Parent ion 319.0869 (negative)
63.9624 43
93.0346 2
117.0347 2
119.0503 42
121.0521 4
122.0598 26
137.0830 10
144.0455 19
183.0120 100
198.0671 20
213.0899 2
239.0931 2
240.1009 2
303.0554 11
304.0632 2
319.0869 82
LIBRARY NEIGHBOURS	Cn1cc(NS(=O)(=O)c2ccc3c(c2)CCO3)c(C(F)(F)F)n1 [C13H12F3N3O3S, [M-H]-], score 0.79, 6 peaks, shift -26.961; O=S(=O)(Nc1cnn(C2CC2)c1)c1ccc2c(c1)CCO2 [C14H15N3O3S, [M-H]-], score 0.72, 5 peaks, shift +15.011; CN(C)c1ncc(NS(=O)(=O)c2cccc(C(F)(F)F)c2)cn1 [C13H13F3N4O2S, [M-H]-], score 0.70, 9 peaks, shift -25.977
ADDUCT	[M-H]-
FORMULA	C14H16N4O3S
FRAGMENTS	303.0554 C13H11N4O3S-; 183.0120 C8H7O3S-; 137.0830 C6H9N4-; 122.0598 C5H6N4-; 121.0521 C5H5N4-; 119.0503 C8H7O-; 63.9624 O2S-
RDBE	9
GROUPS	sulfonamide, benzene ring, pyrimidine
SMILES	CN(C)c1ncc(NS(=O)(=O)c2ccc3c(c2)CCO3)cn1
INSTRUMENT	Orbitrap ID-X, MSn scans merged into one pseudo-MS2
COLLISION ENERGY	NCE 20/40/60 merged
